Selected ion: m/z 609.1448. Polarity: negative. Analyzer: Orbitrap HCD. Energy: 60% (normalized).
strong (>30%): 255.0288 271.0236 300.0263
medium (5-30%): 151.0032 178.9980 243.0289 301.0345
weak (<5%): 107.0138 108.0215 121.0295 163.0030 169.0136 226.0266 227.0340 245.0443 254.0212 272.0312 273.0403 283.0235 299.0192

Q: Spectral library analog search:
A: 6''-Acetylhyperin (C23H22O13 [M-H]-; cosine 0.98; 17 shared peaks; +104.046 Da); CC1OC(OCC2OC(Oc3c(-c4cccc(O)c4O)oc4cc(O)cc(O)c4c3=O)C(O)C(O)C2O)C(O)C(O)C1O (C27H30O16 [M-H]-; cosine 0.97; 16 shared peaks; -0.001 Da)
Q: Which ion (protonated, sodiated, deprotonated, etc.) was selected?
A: [M-H]-
Q: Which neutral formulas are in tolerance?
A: C27H30O16 (-2.1 ppm), C29H33Cl2F5O2S (+3.7 ppm), C25H36Cl2F4O6S (-4.1 ppm), C23H30Cl2F6N4O4 (-4.5 ppm); 504 CHNOPSFCl formulas within 5 ppm
Q: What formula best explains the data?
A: C27H30O16
Q: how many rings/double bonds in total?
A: 13
Q: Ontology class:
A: Phenylpropanoids and polyketides > Flavonoids > Flavonoid glycosides
Q: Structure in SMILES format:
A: c1(OC2OC(COC3OC(C)C(O)C(O)C3O)C(O)C(O)C2O)c(-c2ccc(O)c(O)c2)oc2cc(O)cc(O)c2c1=O
Q: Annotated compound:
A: RUTIN
Q: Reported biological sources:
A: Hypericum perforatum, Styphnolobium japonicum, Vitis vinifera, Ginkgo biloba, among others
